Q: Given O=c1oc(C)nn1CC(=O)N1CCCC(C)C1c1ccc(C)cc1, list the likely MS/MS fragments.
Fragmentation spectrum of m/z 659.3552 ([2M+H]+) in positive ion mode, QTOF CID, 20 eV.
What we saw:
173.1319 9 C13H17+
330.1824 100 C18H24N3O3+
